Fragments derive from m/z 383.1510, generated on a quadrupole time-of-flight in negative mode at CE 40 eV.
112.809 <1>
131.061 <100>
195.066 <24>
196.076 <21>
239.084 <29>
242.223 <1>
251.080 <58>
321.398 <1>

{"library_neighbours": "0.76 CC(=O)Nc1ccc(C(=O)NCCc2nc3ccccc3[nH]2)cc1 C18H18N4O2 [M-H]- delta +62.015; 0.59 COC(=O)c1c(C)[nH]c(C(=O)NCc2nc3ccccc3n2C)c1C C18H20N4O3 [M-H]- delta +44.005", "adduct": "[M-H]-", "neutral_mass": "384.1586", "formula": "C23H20N4O2", "smiles": "c1cccc(C(=O)Nc2ccc(C(=O)NCCc3nc4ccccc4[nH]3)cc2)c1"}
